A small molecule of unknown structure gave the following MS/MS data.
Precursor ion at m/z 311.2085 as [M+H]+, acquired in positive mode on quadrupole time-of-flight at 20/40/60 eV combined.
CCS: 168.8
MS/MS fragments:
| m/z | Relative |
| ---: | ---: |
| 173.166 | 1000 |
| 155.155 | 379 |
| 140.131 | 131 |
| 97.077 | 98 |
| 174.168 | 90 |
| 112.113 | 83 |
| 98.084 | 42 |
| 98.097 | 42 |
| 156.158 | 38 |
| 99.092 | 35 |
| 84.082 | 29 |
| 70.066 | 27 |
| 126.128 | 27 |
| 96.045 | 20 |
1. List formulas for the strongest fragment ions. 173.166 C9H21N2O+, 155.155 C9H19N2+, 140.131 C8H16N2+, 112.113 C7H14N+, 99.092 C5H11N2+, 98.097 C6H12N+, 97.077 C5H9N2+
2. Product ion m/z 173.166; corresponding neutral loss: C6H6N2O2
3. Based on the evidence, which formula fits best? C15H26N4O3
4. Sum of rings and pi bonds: 5
5. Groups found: alcohol, tertiary amine, urea, piperazine
6. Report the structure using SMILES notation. N1(CC(C)(C)O)CCN(C(=O)NCc2cc(C)no2)C(C)C1
